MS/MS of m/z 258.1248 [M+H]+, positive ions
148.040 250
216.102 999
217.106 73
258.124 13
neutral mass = 257.1164
candidate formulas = C11H16FN3O3 (-0.2 ppm), C12H20NO3P (-2.2 ppm), C14H15N3O2 (+4.3 ppm), C6H20ClN7S (-5.5 ppm), C9H13F2N7 (-9.8 ppm); 17 CHNOPSFCl formulas within 10 ppm
formula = C14H15N3O2
groups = amide, benzene ring
smiles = O=C(NC1CCCC1)c1ccc(-c2ncno2)cc1
instrument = Bruker timsTOF Pro 2
collision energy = 20 eV
